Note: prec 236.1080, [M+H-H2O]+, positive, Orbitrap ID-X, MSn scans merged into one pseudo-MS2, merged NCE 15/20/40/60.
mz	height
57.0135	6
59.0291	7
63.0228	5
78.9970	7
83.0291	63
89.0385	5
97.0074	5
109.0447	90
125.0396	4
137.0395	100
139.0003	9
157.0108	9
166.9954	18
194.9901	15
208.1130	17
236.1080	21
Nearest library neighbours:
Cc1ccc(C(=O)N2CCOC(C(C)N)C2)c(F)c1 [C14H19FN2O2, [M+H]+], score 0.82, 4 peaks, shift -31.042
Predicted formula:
C13H16FNO3
Characteristic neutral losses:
CO (carbon monoxide) to 208.1130
Key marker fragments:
109.0447 = fluorobenzyl
Detected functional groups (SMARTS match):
carboxylic acid; amide; benzene ring; aryl fluoride
Enter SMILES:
Cc1cc(F)ccc1C(=O)NCC(C)(C)C(=O)O
